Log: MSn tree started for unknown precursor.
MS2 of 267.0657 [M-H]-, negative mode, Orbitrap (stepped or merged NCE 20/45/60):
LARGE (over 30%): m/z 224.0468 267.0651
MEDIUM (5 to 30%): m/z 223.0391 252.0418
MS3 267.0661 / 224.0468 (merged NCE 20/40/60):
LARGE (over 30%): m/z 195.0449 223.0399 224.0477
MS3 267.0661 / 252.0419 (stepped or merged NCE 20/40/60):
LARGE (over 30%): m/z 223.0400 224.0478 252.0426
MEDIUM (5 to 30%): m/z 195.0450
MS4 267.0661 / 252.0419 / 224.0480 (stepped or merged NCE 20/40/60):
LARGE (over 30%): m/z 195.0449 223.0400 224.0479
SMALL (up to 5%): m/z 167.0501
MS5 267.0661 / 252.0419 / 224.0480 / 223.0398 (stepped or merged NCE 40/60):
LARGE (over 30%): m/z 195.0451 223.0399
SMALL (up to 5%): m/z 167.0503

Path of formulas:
C16H11O4-, minus C2H3O gives C14H8O3-
C16H11O4-, minus CH3 gives C15H8O4-, minus CO gives C14H8O3-, minus H gives C14H7O3-
1. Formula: C16H12O4
2. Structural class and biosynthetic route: Polyketides; Polycyclic aromatic polyketides; Anthraquinones and anthrones
3. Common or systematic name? Rubiadin 1-methyl ether
4. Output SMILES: COc1c(C)c(O)cc2c1C(=O)c1ccccc1C2=O
5. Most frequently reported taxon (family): Rubiaceae
